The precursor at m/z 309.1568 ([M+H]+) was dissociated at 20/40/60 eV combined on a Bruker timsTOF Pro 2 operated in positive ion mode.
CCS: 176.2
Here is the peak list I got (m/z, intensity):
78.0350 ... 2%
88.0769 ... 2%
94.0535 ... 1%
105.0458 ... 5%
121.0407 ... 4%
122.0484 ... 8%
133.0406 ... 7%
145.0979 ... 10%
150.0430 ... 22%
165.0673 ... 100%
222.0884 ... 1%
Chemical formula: C14H20N4O4. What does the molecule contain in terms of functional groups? amide; methoxy; urea; pyridine; morpholine. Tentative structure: COc1ccc(NC(=O)NCC(=O)N2CCOCC2)c(C)n1. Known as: 3-(6-methoxy-2-methylpyridin-3-yl)-1-[2-(morpholin-4-yl)-2-oxoethyl]urea.
